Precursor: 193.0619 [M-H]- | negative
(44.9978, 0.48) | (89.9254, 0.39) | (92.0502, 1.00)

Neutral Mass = 194.0691
Formula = C9H10N2O3
Class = Benzene and substituted derivatives / Benzoic acids and derivatives
Np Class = Amino acids and Peptides / Small peptides
Smiles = c1cc(N)ccc1C(=O)NCC(=O)O
Name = 4-Aminohippuric acid
Reported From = Daphnia magna
Instrument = Orbitrap ID-X
Collision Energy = NCE 60%
